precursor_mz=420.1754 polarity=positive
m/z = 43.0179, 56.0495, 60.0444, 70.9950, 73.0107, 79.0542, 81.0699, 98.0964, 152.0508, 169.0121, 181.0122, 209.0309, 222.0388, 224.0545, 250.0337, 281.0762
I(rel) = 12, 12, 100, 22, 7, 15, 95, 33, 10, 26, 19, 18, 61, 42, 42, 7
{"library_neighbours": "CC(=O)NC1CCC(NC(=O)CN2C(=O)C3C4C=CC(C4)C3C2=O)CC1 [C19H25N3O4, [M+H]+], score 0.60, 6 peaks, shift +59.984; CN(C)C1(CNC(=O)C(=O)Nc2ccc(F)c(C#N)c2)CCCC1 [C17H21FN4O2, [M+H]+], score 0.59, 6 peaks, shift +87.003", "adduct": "[M+H]+", "neutral_mass": "419.1679", "formula": "C21H26FN3O3S", "fragments": "250.0337 C12H9FNO2S+, 224.0545 C11H11FNOS+, 222.0388 C11H9FNOS+, 81.0699 C6H9+, 60.0444 C2H6NO+", "smiles": "COc1ccc(-c2nc(C)c(C(=O)N(C)C3CCC(NC(C)=O)CC3)s2)c(F)c1", "instrument": "Orbitrap ID-X", "collision_energy": "NCE 60"}
